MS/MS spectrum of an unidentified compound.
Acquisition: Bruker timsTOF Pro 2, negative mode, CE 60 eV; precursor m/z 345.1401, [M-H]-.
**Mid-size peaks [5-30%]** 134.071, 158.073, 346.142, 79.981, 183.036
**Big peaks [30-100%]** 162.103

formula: C17H22N4O2S
name: 2-methyl-4-{[(2-methyl-5,6,7,8-tetrahydroquinazolin-4-yl)amino]methyl}benzene-1-sulfonamide
smiles: Cc1nc2c(c(NCc3ccc(S(N)(=O)=O)c(C)c3)n1)CCCC2
